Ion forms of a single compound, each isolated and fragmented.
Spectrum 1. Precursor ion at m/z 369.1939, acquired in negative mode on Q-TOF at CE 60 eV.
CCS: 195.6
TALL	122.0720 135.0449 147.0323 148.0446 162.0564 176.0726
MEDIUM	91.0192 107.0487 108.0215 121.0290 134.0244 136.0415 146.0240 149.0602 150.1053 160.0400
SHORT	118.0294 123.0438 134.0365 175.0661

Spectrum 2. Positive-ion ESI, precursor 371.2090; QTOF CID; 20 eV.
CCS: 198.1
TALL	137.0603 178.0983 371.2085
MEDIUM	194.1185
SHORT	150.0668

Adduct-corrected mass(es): 370.2012 from 369.1939 as [M-H]-; 370.2017 from 371.2090 as [M+H]+.
Question: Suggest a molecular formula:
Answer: C20H26N4O3
Question: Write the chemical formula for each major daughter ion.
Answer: from the [M-H]- precursor, 176.0726 C10H10NO2-, 162.0564 C9H8NO2-, 135.0449 C8H7O2-, 122.0720 C6H8N3-, 121.0290 C7H5O2-
Question: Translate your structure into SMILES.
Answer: Oc1ccc(CN(C(=O)Nc2cc(C3CCC3)nn2C)C2CC2)cc1OC
